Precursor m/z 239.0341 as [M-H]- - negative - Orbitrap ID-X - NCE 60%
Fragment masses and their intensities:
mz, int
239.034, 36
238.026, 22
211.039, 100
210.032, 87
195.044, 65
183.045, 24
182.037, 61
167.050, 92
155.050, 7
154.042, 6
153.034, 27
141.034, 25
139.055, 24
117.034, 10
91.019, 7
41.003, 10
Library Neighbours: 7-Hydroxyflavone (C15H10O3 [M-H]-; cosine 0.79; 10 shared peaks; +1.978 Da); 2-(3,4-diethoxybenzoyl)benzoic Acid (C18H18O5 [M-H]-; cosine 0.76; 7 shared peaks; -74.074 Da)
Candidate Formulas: C9H17ClOS2 (+1.8 ppm), C7H5FN6O3 (+2.8 ppm), C14H8O4 (-3.7 ppm), C6H10ClFN4O3 (-4.9 ppm); 13 CHNOPSFCl formulas within 5 ppm
Formula: C14H8O4
Precursor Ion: C14H7O4-
Fragments: 211.039 C13H7O3-; 210.032 C13H6O3-; 195.044 C13H7O2-; 183.045 C12H7O2-; 182.037 C12H6O2-; 167.050 C12H7O-; 91.019 C6H3O-
Class: Benzenoids > Anthracenes > Anthraquinones
Smiles: O=C1c2ccc(O)cc2C(=O)c2ccc(O)cc21
Name: 2,6-Dihydroxyanthraquinone
